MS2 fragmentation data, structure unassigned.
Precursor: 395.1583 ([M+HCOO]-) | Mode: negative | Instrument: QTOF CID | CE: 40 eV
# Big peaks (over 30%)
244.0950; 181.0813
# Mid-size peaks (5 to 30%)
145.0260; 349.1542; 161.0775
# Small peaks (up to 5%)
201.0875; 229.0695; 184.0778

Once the [M+HCOO]- adduct is accounted for, M = 395.1583 - 44.9982 = 350.1601 Da.
Mass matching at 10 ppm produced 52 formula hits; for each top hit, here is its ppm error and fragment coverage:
C17H18N8O -0.7 ppm, 100%
C19H21F3N2O -1.4 ppm, 100%
C14H19FN8O2 -4.0 ppm, 100%
C16H22F4N2O2 -4.7 ppm, 100%
C19H21F3N2O and C17H18N8O tie on the fragments. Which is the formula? C19H21F3N2O (-1.4 ppm, RDBE 9).
Identify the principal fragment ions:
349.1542 C19H20F3N2O-, loss of formic acid from the adduct (CH2O2)
244.0950 C12H13F3NO-, loss of C8H9NO2
145.0260 C7H4F3-, loss of C13H18N2O3
The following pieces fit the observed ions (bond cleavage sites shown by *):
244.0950 *C(C)C(=O)NC(C)c1cccc(C(F)(F)F)c1
145.0260 *c1cccc(C(F)(F)F)c1
What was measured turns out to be CC(NC(=O)C(C)C(N)c1ccccc1)c1cccc(C(F)(F)F)c1, i.e. C19H21F3N2O.
